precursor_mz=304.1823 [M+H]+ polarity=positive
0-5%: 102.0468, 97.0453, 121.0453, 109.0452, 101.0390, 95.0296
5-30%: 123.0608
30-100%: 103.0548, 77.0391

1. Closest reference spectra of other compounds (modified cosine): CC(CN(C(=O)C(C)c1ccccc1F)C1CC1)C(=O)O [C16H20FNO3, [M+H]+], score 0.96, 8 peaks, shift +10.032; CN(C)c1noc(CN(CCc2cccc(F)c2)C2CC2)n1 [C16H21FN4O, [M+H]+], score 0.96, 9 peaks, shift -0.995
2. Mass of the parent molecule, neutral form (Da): 303.1747
3. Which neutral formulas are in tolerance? C17H22FN3O (+1.1 ppm), C19H26ClN (-1.2 ppm), C9H21N9O3 (-5.6 ppm), C11H24F3N3O3 (-6.4 ppm), C12H25N5O2S (+7.0 ppm); 15 CHNOPSFCl formulas within 10 ppm
4. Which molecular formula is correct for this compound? C17H22FN3O
5. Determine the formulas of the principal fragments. 123.0608 C8H8F+; 77.0391 C6H5+
6. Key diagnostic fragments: 77.0391 = phenyl
7. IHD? 8
8. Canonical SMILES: c1(F)cccc(CCN(Cc2nnc(C(C)C)o2)C2CC2)c1
9. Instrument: Bruker timsTOF Pro 2
10. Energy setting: 60 eV
11. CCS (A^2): 172.3
